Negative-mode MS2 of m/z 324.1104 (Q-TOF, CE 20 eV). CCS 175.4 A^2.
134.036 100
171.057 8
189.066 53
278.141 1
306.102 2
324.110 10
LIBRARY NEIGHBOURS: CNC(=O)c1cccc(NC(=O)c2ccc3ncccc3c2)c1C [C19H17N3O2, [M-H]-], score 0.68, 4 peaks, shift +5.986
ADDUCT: [M-H]-
FORMULA: C16H15N5O3
FRAGMENTS: 189.066 C10H9N2O2-, 171.057 C10H7N2O-, 134.036 C6H4N3O-
SMILES: NC(=O)c1ccccc1NC(=O)CCn1nc2ccccn2c1=O
NAME: 2-(3-{3-oxo-2H,3H-[1,2,4]triazolo[4,3-a]pyridin-2-yl}propanamido)benzamide
